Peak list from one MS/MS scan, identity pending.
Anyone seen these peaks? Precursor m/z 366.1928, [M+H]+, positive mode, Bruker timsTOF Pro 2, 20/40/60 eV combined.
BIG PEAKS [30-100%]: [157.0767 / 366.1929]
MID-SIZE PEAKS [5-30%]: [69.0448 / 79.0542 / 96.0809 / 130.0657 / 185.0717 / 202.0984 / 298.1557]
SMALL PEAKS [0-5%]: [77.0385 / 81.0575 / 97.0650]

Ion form [M+H]+; neutral M computed as 366.1928 - 1.0073 = 365.1855.
How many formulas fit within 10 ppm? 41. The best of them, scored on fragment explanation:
C20H23N5O2 +1.0 ppm, 100%
C17H24FN5O3 -2.2 ppm, 89%
C15H24ClN9 +3.3 ppm, 97%
C18H28N3O3P -3.6 ppm, 89%
C18H22F3N5 +7.6 ppm, 97%
Going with C20H23N5O2 here - most fragments fit it, +1.0 ppm off, RDBE 12.
Given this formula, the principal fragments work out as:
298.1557 C17H20N3O2+, loss of C3H4N2
202.0984 C11H12N3O+, loss of C9H12N2O
185.0717 C11H9N2O+, loss of C9H15N3O
157.0767 C10H9N2+, loss of C10H15N3O2
96.0809 C6H10N+, loss of C14H14N4O2
Fragment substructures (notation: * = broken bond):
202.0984 *NC(=O)Cc1ccc(-n2ccnc2)cc1
185.0717 *C(=O)Cc1ccc(-n2ccnc2)cc1
157.0767 *Cc1ccc(-n2ccnc2)cc1
Record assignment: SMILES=O=C(Cc1ccc(-n2ccnc2)cc1)NC1CC(Cn2ccnc2)CC1O; formula=C20H23N5O2
